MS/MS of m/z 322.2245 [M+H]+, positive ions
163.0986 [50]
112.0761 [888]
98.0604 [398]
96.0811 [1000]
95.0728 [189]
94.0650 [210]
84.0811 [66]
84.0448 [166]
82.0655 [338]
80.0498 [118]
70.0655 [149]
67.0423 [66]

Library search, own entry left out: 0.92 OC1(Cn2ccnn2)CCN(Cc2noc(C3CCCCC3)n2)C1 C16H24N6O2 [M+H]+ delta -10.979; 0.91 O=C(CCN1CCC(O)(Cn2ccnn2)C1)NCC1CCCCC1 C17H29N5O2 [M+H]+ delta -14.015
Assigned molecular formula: C16H27N5O2
Peak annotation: 112.0761 C6H10NO+, 98.0604 C5H8NO+, 96.0811 C6H10N+, 94.0650 C6H8N+, 82.0655 C5H8N+
Motif-indicating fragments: 70.0655 = pyrrolinium (proline/pyrrolidine immonium)
Which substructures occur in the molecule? amide; alcohol; tertiary amine; pyrrolidine
Structure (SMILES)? CC1CCC(NC(=O)CN2CCC(O)(Cn3ccnn3)C2)CC1
Known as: 2-{3-hydroxy-3-[(1H-1,2,3-triazol-1-yl)methyl]pyrrolidin-1-yl}-N-(4-methylcyclohexyl)acetamide
Instrument: Bruker timsTOF Pro 2
Which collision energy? 60 eV
Collision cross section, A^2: 186.9
